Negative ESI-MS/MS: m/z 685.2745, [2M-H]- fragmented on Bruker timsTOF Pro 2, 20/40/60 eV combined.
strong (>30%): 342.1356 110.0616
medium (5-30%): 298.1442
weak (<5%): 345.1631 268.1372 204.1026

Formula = C19H21NO5
Groups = carboxylic acid, amide, benzene ring, furan
Smiles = o1c(CNC(=O)C2CCCOC2c2ccccc2)cc(C(=O)O)c1C
